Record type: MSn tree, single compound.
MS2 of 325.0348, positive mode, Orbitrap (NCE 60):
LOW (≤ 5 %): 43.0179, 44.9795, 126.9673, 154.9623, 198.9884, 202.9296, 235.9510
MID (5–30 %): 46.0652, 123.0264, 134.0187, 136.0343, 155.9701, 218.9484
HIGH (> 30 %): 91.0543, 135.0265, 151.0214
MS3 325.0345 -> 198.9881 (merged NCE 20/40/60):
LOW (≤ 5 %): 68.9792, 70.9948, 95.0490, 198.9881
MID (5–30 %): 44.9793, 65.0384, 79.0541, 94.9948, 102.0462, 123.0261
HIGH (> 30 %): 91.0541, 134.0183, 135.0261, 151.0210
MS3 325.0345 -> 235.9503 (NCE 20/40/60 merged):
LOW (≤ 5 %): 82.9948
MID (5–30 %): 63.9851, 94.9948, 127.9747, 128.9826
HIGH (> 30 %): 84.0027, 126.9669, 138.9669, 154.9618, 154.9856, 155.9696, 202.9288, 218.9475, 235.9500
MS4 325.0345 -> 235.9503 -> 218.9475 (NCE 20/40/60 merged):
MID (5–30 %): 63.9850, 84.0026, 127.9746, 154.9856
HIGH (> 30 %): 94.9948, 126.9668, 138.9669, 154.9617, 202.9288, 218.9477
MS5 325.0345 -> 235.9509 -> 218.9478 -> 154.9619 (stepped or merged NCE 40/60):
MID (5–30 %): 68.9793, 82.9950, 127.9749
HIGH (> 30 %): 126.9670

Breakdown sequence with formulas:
C10H17N2O4S3+ -(C2H10N2O2S)-> C8H7O2S2+
C10H17N2O4S3+ -(C4H11NO)-> C6H6NO3S3+ -(HO)-> C6H5NO2S3+ -(H2NOS)-> C6H3OS2+
adduct: [M+H]+
formula: C10H16N2O4S3
class: Organoheterocyclic compounds > Thiophenes > 2,3,5-trisubstituted thiophenes
name: dorzolamide
smiles: CCNC1CC(C)S(=O)(=O)c2sc(S(N)(=O)=O)cc21
